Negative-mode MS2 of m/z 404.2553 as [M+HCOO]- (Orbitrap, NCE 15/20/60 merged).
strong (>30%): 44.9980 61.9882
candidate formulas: C21H33N3O2 (-0.5 ppm), C14H33N9S (-2.4 ppm), C14H30FN9O (+3.8 ppm); 7 CHNOPSFCl formulas within 5 ppm
formula: C21H33N3O2
smiles: CC(C)N1CCN(c2ccc(C(=O)NCC3CCCCC3O)cc2)CC1
